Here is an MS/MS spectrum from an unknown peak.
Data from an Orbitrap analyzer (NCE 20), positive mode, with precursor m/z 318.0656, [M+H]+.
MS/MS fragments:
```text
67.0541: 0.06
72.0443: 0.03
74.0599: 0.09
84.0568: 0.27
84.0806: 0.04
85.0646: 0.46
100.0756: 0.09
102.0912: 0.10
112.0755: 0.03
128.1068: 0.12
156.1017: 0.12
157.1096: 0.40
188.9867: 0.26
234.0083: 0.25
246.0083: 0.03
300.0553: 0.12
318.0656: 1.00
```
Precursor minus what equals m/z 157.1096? C6H3Cl2O. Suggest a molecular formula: C14H17Cl2NO3. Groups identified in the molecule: amide; benzene ring; aryl chloride. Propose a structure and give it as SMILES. CC(Oc1ccc(Cl)cc1Cl)C(=O)NCC1CCCO1.
